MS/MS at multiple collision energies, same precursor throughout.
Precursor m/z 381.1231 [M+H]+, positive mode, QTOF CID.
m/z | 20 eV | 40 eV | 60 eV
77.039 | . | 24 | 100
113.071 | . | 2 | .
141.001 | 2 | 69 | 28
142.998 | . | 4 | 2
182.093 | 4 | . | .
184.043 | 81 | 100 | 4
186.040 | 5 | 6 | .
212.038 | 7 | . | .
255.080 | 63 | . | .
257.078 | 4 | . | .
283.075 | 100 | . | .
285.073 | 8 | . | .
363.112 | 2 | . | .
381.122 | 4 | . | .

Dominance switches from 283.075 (C12H15N2O4S+) to 77.039 (C6H5+) across the collision energy range.
Assign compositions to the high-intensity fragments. 283.075 C12H15N2O4S+; 255.080 C11H15N2O3S+; 184.043 C8H10NO2S+; 141.001 C6H5O2S+; 77.039 C6H5+. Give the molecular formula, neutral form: C16H20N4O5S. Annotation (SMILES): Cc1cc(NC(=O)CN(C)C(=O)CN(C)S(=O)(=O)c2ccccc2)no1.
